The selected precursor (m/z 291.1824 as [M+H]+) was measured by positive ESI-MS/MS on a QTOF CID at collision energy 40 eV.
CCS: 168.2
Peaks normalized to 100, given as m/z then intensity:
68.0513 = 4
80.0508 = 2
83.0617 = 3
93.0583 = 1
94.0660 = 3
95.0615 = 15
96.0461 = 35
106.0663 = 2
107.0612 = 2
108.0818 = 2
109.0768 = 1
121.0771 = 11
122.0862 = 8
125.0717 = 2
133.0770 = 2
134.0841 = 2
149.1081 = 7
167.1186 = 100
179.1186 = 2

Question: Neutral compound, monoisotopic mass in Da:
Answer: 290.1743
Question: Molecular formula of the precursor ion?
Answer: C15H23N4O2+
Question: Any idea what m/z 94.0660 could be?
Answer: C6H8N+
Question: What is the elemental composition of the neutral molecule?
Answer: C15H22N4O2
Question: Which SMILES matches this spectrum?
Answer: Cc1nocc1CNCC1CCCOC1c1ccnn1C
Question: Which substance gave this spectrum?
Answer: [(3-methyl-1,2-oxazol-4-yl)methyl]({[(2R,3S)-2-(1-methyl-1H-pyrazol-5-yl)oxan-3-yl]methyl})amine
